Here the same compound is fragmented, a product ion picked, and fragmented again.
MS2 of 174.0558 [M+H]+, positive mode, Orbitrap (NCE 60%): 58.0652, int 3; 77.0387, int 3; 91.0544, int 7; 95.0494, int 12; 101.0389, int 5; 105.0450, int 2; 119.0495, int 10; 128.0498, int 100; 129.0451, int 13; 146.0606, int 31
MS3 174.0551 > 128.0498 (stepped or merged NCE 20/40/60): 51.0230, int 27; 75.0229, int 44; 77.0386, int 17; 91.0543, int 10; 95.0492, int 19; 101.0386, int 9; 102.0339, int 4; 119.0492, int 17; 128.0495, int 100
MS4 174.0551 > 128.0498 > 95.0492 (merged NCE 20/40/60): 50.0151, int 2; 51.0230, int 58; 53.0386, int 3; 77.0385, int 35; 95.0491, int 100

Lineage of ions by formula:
C10H8NO2+ -(CH2O2)-> C9H6N+
FORMULA	C10H7NO2
SMILES	OC(=O)c1ccc2ccccc2n1
NAME	Quinoline-2-carboxylic acid
